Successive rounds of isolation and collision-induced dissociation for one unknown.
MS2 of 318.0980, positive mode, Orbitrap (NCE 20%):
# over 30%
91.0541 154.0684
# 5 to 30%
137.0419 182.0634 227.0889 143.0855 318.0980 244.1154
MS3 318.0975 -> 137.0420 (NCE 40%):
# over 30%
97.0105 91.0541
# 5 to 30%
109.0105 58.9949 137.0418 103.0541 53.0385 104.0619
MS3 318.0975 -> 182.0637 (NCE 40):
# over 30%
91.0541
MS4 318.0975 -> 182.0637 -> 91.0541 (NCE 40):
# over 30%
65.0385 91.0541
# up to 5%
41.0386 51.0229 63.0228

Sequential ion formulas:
C17H20NOS2+ -(C9H11NOS)-> C8H9S+
C17H20NOS2+ -(C8H8S)-> C9H12NOS+ -(C2H5NOS)-> C7H7+
Adduct: [M+H]+. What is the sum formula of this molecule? C17H19NOS2. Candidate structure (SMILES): O=C(CSCc1ccccc1)NCC1(c2ccsc2)CC1.
